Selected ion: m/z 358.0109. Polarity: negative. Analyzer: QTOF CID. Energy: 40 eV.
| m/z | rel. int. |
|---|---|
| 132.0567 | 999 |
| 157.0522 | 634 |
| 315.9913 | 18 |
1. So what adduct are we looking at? [M-H]-
2. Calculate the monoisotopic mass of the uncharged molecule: 359.0182
3. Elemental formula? C15H11BrFN5
4. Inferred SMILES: NC1=Nc2nc3ccccc3n2C(c2ccc(F)c(Br)c2)N1
5. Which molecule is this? 13-(3-bromo-4-fluorophenyl)-1,8,10,12-tetraazatricyclo[7.4.0.0,2,7]trideca-2,4,6,8,10-pentaen-11-amine
